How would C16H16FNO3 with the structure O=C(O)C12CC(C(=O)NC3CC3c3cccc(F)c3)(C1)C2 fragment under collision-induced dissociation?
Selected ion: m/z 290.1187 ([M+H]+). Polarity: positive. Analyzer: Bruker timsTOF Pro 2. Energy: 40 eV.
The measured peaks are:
**Dominant (30-100%)** 135.061	133.045	115.054	109.045	83.048
**Intermediate (5-30%)** 160.057	152.087	111.043	95.049	93.034	67.053	65.038
Collision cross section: 170.8
